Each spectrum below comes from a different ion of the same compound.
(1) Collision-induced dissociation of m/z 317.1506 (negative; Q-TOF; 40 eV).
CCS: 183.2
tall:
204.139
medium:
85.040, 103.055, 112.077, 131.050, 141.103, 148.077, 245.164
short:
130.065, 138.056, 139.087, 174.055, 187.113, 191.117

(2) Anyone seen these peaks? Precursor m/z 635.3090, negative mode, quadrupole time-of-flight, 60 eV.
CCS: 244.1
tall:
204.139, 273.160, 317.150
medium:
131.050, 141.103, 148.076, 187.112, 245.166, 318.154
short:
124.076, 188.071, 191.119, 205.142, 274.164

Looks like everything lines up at 318.1579 from 317.1506 as [M-H]-, 318.1581 from 635.3090 as [2M-H]- neutral.
Formula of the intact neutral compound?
C17H22N2O4
Fragment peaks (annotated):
from the [M-H]- precursor, 204.139 C13H18NO-, 148.077 C9H10NO-, 141.103 C7H13N2O-, 131.050 C9H7O-, 103.055 C8H7-
Report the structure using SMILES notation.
CC(C)C1C(=O)NCCN1C(=O)CCc1ccc(C(=O)O)cc1
